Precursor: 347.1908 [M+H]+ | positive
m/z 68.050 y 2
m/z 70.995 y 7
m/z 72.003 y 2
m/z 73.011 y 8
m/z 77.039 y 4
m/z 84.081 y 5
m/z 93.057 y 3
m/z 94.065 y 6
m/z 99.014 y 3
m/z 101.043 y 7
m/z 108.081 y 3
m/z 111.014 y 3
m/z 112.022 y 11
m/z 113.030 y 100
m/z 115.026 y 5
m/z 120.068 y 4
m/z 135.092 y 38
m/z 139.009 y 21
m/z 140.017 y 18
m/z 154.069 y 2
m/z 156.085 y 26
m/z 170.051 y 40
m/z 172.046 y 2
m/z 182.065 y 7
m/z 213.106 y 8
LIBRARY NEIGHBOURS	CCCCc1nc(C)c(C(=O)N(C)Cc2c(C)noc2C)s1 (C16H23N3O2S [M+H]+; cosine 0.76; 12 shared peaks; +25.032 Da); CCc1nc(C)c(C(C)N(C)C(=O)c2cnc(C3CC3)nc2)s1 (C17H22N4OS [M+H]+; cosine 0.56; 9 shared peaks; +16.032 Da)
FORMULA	C18H26N4OS
NAME	N,4-dimethyl-N-(1-methyl-4,5,6,7-tetrahydro-1H-indazol-4-yl)-2-(2-methylpropyl)-1,3-thiazole-5-carboxamide
SMILES	CC(C)Cc1nc(C)c(C(=O)N(C)C2CCCc3c2cnn3C)s1
INSTRUMENT	Bruker timsTOF Pro 2
COLLISION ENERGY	60 eV
CCS	188.9
